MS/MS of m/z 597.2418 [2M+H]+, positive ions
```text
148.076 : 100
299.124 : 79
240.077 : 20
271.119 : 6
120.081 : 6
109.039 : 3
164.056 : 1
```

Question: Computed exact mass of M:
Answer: 298.1178
Question: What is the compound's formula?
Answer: C14H14N6O2
Question: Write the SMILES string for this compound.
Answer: CNC(=O)c1ccc(Cn2nnc3c(cnn3C)c2=O)cc1
Question: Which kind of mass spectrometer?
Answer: Bruker timsTOF Pro 2
Question: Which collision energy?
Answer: 40 eV
Question: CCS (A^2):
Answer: 218.8
